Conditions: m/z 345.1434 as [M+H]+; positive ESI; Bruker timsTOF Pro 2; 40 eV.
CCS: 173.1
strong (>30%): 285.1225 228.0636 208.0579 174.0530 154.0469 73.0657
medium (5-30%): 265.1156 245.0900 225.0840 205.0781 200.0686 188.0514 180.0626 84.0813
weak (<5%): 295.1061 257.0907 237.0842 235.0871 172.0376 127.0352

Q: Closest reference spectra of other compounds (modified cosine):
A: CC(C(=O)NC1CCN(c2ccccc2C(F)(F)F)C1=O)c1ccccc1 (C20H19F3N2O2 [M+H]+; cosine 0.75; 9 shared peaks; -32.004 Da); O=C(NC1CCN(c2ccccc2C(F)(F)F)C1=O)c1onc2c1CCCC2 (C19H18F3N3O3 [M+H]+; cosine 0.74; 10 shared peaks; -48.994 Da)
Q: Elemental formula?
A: C16H19F3N2O3
Q: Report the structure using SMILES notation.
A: COC(C)(C)C(=O)NC1CCN(c2ccccc2C(F)(F)F)C1=O
